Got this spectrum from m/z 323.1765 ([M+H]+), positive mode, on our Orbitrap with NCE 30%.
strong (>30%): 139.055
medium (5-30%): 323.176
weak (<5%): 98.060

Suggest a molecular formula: C17H23FN2O3. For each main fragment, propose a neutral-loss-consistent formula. 139.055 C8H8FO+. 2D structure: COc1ccc(CN2CCOC(C(=O)N3CCCC3)C2)cc1F.
